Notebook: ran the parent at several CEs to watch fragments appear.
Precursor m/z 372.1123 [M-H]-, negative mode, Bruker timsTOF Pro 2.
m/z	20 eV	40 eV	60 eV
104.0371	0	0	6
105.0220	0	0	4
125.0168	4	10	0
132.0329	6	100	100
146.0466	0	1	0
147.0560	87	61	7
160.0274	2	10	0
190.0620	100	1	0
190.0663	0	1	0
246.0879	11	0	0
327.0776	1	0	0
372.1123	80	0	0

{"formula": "C19H20ClN3O3", "smiles": "COc1cccc2c(C(=O)NC(C)(CO)Cc3ccc(Cl)cc3)cnn12", "name": "N-{2-[(4-chlorophenyl)methyl]-1-hydroxypropan-2-yl}-7-methoxypyrazolo[1,5-a]pyridine-3-carboxamide"}
